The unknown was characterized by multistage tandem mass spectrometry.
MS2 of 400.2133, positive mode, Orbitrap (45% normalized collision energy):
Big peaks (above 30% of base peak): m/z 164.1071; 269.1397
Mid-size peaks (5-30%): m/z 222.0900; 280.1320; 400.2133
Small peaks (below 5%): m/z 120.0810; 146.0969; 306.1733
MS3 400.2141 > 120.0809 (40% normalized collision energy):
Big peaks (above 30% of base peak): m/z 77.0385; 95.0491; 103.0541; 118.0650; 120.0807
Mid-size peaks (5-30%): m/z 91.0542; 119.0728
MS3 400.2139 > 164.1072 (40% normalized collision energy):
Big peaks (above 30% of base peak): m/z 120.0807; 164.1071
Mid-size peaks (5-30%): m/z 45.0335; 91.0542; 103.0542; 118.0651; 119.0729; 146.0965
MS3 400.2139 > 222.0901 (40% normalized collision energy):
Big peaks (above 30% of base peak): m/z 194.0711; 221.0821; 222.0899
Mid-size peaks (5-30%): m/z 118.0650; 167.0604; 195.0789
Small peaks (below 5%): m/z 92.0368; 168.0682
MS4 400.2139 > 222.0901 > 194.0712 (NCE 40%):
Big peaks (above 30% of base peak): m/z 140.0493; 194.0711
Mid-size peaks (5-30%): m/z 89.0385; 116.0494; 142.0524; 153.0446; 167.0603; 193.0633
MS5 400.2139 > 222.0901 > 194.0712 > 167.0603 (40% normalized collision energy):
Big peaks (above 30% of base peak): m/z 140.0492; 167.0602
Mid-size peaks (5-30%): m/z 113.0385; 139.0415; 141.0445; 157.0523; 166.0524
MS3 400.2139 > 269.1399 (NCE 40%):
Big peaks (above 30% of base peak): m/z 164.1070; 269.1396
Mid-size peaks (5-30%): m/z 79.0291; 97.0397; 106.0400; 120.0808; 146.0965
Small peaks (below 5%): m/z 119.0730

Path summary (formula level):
C24H26N5O+ -(C16H16N4O)-> C8H10N+
C24H26N5O+ -(C14H12N4)-> C10H14NO+
Question: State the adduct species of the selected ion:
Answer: [M+H]+
Question: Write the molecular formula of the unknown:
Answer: C24H25N5O
Question: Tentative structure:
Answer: c1cc(-c2nc3cnccn3c2Nc2cc(C)cc(C)c2)ccc1N1CCOCC1
Question: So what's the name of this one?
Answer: N-(3,5-DIMETHYLPHENYL)-2-[4-(MORPHOLIN-4-YL)PHENYL]IMIDAZO[1,2-A]PYRAZIN-3-AMINE
